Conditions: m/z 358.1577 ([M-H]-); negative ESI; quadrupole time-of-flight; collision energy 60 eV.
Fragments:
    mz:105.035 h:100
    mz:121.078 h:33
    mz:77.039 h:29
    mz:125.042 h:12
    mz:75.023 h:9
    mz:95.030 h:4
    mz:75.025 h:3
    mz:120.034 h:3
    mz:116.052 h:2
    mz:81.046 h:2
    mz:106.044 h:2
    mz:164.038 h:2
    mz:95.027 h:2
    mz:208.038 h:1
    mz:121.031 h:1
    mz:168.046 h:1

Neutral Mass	359.1645
Precursor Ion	C19H21FN3O3-
Fragments	125.042 C7H6FO-; 105.035 C7H5O-; 77.039 C6H5-
Formula	C19H22FN3O3
Smiles	O=C(NC1CCOC1c1cnn(CC2CC2)c1)c1ccc(CO)c(F)c1
